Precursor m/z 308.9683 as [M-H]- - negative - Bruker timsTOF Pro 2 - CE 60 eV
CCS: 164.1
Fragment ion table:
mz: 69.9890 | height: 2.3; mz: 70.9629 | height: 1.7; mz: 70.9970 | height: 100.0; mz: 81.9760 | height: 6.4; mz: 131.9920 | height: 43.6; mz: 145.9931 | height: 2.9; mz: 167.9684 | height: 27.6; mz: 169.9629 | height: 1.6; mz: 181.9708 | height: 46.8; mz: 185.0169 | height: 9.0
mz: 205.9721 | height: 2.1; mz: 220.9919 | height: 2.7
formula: C11H7ClN4OS2
smiles: c1(Cl)ccc2nc(NC(=O)c3snnc3C)sc2c1
